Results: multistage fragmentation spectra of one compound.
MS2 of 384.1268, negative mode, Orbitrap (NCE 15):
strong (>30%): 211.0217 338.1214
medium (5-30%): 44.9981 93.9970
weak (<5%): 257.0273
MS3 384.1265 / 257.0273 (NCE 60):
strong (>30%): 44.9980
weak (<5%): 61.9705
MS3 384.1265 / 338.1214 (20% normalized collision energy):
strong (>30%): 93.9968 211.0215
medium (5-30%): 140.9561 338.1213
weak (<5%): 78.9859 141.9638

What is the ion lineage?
C13H26N3O6S2-, minus CH2O2 gives C12H24N3O4S2-
{"adduct": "[M+HCOO]-", "formula": "C12H25N3O4S2", "smiles": "CCC(C)(C)CNC(=O)N1CCS(=O)(=NS(C)(=O)=O)CC1"}
